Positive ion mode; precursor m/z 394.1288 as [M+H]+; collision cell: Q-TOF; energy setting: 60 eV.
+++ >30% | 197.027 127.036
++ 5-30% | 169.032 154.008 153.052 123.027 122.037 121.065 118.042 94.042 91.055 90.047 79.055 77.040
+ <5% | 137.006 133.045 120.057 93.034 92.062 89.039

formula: C20H21F2NO3S
smiles: Cc1ccc(C(=O)N2CCCC2Cc2cc(F)ccc2F)cc1S(C)(=O)=O
name: 2-[(2,5-difluorophenyl)methyl]-1-(3-methanesulfonyl-4-methylbenzoyl)pyrrolidine
